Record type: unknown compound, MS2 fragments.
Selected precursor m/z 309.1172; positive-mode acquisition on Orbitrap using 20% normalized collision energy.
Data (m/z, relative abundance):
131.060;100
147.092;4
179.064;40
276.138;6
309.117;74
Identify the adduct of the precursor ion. [M+H]+
Formula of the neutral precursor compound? C17H16N4S
Proposed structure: CCn1c(SCc2nc3ccccc3[nH]2)nc2ccccc21
